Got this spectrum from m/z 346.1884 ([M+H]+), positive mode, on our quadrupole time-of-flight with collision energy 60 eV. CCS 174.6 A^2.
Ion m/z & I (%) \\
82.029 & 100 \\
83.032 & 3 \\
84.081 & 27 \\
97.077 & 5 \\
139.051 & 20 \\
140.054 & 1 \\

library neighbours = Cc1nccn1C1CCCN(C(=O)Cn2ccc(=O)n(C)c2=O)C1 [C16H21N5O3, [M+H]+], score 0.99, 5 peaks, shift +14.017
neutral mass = 345.1801
formula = C17H23N5O3
rdbe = 9
groups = amide, piperidine, pyrazole, pyrimidine
smiles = Cc1cc(C)n(C2CCCN(C(=O)Cn3ccc(=O)n(C)c3=O)C2)n1
